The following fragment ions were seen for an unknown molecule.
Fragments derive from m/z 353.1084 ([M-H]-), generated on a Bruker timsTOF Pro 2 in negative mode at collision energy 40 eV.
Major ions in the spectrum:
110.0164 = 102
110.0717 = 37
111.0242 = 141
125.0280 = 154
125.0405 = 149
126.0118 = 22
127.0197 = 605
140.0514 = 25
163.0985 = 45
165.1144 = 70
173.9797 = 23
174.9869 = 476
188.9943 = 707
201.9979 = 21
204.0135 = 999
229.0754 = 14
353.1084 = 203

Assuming [M-H]-, subtracting the adduct gives 353.1084 + 1.0073 = 354.1157 Da for the neutral.
Filtering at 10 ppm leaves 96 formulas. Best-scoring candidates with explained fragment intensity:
C11H18N10S2 -0.2 ppm, 80%
C10H20ClFN8OS +1.0 ppm, 96%
C15H19FN4O3S -1.4 ppm, 100%
C16H23N2O3PS -2.9 ppm, 100%
Fragment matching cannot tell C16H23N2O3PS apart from C15H19FN4O3S; the correct formula is C15H19FN4O3S (-1.4 ppm, RDBE 8).
Here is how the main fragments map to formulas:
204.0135 C7H7FNO3S-, loss of C8H11N3
174.9869 C6H4FO3S-, loss of C9H14N4
165.1144 C8H13N4-, loss of C7H5FO3S
163.0985 C8H11N4-, loss of C7H7FO3S
125.0405 C7H6FO-, loss of C8H12N4O2S
Possible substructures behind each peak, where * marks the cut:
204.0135 *NS(=O)(=O)c1ccc(F)c(OC)c1
174.9869 *Oc1cc(S(*)(=O)=O)ccc1F
165.1144 *NC1CCc2nc(CC)nn2C1
163.0985 *NC1CCc2nc(CC)nn2C1
Candidate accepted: C1CC(NS(=O)(=O)c2ccc(F)c(OC)c2)Cn2nc(CC)nc21, C15H19FN4O3S.
